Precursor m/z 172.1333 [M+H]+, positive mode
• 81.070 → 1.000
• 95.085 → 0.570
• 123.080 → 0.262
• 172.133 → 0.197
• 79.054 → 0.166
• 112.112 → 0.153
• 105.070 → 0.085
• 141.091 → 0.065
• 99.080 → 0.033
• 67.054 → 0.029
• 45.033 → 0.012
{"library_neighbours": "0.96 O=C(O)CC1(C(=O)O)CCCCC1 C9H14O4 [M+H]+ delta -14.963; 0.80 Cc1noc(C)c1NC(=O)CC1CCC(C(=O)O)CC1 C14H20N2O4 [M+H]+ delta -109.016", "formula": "C9H17NO2", "smiles": "CNC1(CC(=O)O)CCCCC1", "instrument": "Orbitrap ID-X", "collision_energy": "NCE 30"}
